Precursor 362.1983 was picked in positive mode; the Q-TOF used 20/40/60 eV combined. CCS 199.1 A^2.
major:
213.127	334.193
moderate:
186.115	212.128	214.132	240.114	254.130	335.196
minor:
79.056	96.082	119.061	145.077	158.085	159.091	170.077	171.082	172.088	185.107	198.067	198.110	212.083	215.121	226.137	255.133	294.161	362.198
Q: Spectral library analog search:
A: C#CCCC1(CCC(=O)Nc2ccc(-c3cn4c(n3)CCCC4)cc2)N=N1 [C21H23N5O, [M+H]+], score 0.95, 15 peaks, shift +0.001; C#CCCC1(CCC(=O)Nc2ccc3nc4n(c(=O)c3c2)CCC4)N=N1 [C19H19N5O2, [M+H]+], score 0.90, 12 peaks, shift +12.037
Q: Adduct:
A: [M+H]+
Q: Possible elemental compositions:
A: C21H23N5O (+2.1 ppm), C17H31NO5S (-3.5 ppm), C20H27NO5 (+5.8 ppm), C19H33Cl2NO (-8.0 ppm); 41 CHNOPSFCl formulas within 10 ppm
Q: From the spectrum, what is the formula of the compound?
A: C21H23N5O
Q: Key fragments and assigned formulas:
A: 334.193 C21H24N3O+, 254.130 C15H16N3O+, 240.114 C14H14N3O+, 186.115 C12H14N2+, 185.107 C12H13N2+
Q: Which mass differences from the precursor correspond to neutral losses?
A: N2 (nitrogen) to 334.193
Q: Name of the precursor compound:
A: 3-[3-(but-3-yn-1-yl)-3H-diazirin-3-yl]-N-(4-{5H,6H,7H,8H-imidazo[1,5-a]pyridin-3-yl}phenyl)propanamide
Q: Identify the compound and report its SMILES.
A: C#CCCC1(CCC(=O)Nc2ccc(-c3ncc4n3CCCC4)cc2)N=N1
